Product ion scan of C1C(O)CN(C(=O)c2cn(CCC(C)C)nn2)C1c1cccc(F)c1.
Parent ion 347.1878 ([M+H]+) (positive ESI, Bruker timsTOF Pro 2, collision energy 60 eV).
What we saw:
High:
146.053 [C10H7F+]; 109.045 [C7H6F+]; 185.064; 135.057; 133.046 [C9H6F+]; 147.061 [C10H8F+]; 161.064 [C10H8FN+]; 115.055; 174.072 [C11H9FN+]; 127.056; 186.071; 148.058 [C9H7FN+]
CCS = 180.7
